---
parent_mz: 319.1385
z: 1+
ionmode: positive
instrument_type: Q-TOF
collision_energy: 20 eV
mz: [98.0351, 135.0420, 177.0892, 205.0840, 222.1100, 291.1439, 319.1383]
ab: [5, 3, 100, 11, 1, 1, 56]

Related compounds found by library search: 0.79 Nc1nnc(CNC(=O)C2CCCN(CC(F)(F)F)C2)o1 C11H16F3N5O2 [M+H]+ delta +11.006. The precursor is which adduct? [M+H]+. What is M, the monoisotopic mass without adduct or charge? 318.1304. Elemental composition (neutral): C13H17F3N4O2. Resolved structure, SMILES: Nc1nnc(CNC(=O)C23CCC(C(F)(F)F)(CC2)CC3)o1.
